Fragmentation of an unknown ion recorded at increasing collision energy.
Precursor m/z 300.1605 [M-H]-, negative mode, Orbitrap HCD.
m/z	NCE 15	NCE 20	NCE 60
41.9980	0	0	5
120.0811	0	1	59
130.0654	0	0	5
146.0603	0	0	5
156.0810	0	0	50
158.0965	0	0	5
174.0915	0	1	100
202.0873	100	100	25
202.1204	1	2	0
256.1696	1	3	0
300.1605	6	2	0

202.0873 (C12H12NO2-) is most intense at low collision energy but is overtaken by 174.0915 (C11H12NO-) at high collision energy.
1. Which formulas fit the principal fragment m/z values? 202.0873 C12H12NO2-, 174.0915 C11H12NO-, 156.0810 C11H10N-, 120.0811 C8H10N-
2. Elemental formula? C18H23NO3
3. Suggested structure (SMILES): Cc1ccc(C)c(NC(=O)C2CC(=O)OC23CCCCC3)c1
